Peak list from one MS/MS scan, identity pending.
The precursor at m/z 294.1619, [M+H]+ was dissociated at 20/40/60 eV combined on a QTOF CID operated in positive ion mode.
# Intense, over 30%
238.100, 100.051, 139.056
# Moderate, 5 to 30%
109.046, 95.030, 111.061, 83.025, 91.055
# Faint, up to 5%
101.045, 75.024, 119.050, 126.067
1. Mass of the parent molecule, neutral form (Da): 293.1540
2. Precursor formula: C15H21FN3O2+
3. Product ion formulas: 238.100 C11H13FN3O2+; 139.056 C8H8FO+; 100.051 C3H6N3O+
4. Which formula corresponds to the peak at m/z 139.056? C8H8FO+
5. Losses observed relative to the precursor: C4H8 (butene) to 238.100
6. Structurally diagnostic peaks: 109.046 = fluorobenzyl
7. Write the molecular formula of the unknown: C15H20FN3O2
8. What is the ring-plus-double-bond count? 7
9. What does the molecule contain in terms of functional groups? benzene ring, aryl fluoride
10. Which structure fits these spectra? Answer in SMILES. c1ccc(F)cc1OCCn1c(C)nn(C(C)(C)C)c1=O
